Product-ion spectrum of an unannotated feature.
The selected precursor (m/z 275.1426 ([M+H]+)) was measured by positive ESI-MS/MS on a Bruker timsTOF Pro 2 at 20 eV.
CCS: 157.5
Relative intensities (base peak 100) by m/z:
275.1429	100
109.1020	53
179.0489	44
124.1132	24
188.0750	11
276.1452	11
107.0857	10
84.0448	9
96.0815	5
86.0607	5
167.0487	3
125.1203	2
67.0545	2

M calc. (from [M+H]+): 275.1426 - 1.0073 = 274.1353 Da
19 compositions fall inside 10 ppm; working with C12H22N2O3S (+0.8 ppm; RDBE 3).
With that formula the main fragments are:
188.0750 C8H14NO2S+, loss of morpholine (C4H9NO)
179.0489 C5H11N2O3S+, loss of C7H12
167.0487 C4H11N2O3S+, loss of C8H12
124.1132 C8H14N+, loss of C4H9NO3S
109.1020 C8H13+, loss of C4H10N2O3S
107.0857 C8H11+, loss of C4H12N2O3S
96.0815 C6H10N+, loss of C6H13NO3S
86.0607 C4H8NO+, loss of C8H15NO2S
84.0448 C4H6NO+, loss of C8H17NO2S
Substructures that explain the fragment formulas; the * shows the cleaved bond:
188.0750 *S(=O)(=O)N1CCCC2CCCC21
179.0489 *CN(*)S(=O)(=O)N1CCOCC1
167.0487 *N(*)S(=O)(=O)N1CCOCC1
124.1132 *N1CCCC2CCCC21
Best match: O=S(=O)(N1CCOCC1)N1CCCC2CCCC21 [C12H22N2O3S]
